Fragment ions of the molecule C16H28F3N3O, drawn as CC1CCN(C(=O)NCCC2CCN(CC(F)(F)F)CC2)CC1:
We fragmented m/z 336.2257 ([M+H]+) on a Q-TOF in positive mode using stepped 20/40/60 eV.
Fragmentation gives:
Weak, ≤ 5 %	112.038	84.083
Medium, 5–30 %	194.116	83.086
Strong, > 30 %	237.122	126.092	100.113	336.226
Ion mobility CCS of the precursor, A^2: 172.1
